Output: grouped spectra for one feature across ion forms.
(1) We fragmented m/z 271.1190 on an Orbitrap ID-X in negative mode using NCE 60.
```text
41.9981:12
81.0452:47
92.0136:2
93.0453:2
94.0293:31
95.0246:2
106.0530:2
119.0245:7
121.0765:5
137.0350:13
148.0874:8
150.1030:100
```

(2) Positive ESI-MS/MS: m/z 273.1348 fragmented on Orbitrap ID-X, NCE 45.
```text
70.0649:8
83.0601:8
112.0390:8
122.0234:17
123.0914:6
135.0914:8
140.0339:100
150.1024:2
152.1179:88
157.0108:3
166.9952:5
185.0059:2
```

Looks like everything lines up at 272.1263 from 271.1190 as [M-H]-, 272.1275 from 273.1348 as [M+H]+ neutral.
Question: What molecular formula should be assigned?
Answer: C14H16N4O2
Question: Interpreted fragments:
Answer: from the [M+H]+ precursor, 152.1179 C8H14N3+, 135.0914 C8H11N2+, 122.0234 C6H4NO2+, 83.0601 C4H7N2+, 70.0649 C4H8N+
Question: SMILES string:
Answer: O=C(c1ccc[nH]c1=O)N1CCCC(c2ccn[nH]2)C1
